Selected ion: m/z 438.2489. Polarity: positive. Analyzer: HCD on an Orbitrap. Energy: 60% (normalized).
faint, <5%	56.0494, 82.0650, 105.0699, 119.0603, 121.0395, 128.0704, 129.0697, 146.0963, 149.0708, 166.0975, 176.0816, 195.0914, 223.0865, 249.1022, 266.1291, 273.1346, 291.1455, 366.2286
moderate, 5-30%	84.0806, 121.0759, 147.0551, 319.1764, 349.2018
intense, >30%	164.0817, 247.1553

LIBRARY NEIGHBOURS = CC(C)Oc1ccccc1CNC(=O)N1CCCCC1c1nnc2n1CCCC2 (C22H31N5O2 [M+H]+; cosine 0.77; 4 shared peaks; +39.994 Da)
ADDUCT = [M+H]+
NEUTRAL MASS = 437.2427
FORMULA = C24H31N5O3
DIAGNOSTIC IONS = 84.0806 = tetrahydropyridinium (piperidine type)
SMILES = CCOC(=O)N1CCC(NC(=O)c2ccnc(N3CCNC(c4ccccc4)C3)c2)CC1
NAME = ETHYL 4-[2-(3-PHENYLPIPERAZIN-1-YL)PYRIDINE-4-AMIDO]PIPERIDINE-1-CARBOXYLATE
